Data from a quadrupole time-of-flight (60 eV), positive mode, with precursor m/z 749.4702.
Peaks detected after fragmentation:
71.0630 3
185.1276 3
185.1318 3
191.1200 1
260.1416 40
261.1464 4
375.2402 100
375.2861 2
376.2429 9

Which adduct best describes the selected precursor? [2M+H]+
Deduce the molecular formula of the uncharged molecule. C20H30N4O3
Structure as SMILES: CC1(C)COCCN1CCNC(=O)N1CC2CC(C1)c1cccc(=O)n1C2
